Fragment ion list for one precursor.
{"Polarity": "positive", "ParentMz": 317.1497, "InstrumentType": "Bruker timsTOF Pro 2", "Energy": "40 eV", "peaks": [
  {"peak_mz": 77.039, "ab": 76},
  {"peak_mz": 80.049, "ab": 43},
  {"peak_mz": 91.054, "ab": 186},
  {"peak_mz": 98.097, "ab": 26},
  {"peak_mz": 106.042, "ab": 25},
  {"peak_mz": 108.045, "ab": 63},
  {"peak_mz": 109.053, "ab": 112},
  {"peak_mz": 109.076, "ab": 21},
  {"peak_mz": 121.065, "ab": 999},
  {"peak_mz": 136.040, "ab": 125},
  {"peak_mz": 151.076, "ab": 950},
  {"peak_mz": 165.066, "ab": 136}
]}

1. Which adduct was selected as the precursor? [M+H]+
2. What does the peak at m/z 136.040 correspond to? C7H6NO2+
3. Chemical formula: C17H20N2O4
4. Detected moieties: amide; methoxy; benzene ring; pyridine
5. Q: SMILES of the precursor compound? COc1ccc(CN(C)C(=O)c2ccn(C)c(=O)c2)c(OC)c1
